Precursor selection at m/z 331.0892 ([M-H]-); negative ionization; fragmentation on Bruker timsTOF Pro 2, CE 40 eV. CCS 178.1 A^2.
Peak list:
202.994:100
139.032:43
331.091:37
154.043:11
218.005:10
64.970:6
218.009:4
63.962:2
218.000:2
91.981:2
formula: C14H21ClN2O3S
smiles: Cc1cc(S(=O)(=O)NCCN2CCOCC2)c(C)cc1Cl
